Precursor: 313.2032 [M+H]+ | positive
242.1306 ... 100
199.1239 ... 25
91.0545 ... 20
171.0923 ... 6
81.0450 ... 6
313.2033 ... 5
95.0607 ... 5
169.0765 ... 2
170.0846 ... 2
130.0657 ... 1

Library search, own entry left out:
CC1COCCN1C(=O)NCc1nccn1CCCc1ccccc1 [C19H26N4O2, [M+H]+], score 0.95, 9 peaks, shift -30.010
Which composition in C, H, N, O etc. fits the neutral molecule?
C18H24N4O
Indicative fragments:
91.0545 = benzyl/tropylium
Enter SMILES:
O=C(NCc1nccn1CCCc1ccccc1)N1CCCC1
Which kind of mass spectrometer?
Bruker timsTOF Pro 2
Which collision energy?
stepped 20/40/60 eV
